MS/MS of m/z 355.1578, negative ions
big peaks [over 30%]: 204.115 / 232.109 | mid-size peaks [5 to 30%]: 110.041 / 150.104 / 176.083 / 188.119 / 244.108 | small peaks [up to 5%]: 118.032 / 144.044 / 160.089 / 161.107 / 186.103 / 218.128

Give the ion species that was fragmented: [M-H]-
Candidate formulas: C19H21FN4O2 (+0.6 ppm), C12H29N4O4PS (+1.0 ppm), C18H28O5S (-1.9 ppm); 59 CHNOPSFCl formulas within 10 ppm
What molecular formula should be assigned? C19H21FN4O2
Detected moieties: amide; lactam; benzene ring; pyrazole; aryl fluoride
Annotation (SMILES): O=C(Nc1cc(C2CCCC2)[nH]n1)C1CC(=O)N(c2ccccc2F)C1
Instrument: Bruker timsTOF Pro 2
Collision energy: 40 eV
CCS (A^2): 196.3
